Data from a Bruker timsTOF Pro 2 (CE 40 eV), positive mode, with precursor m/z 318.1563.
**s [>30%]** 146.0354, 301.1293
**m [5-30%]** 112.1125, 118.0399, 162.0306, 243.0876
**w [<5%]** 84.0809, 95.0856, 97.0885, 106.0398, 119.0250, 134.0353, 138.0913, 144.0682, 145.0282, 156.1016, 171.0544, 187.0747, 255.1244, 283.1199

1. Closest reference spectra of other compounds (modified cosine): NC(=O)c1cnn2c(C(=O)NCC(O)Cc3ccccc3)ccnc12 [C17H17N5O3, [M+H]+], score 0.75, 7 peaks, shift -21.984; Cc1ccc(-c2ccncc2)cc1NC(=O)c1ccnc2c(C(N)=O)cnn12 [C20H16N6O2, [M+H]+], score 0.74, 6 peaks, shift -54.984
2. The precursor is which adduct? [M+H]+
3. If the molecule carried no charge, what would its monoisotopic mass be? 317.1488
4. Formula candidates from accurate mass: C15H19N5O3 (+0.7 ppm), C9H25Cl2N7O (-2.3 ppm), C10H19F4N5O2 (+4.8 ppm); 32 CHNOPSFCl formulas within 10 ppm
5. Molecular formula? C15H19N5O3
6. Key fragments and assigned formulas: 301.1293 C15H17N4O3+; 146.0354 C7H4N3O+; 112.1125 C7H14N+
7. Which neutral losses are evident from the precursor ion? H3N (ammonia) to 301.1293
8. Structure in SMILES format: CC(C)(O)C1CCCN1C(=O)c1ccnc2c(C(N)=O)cnn12
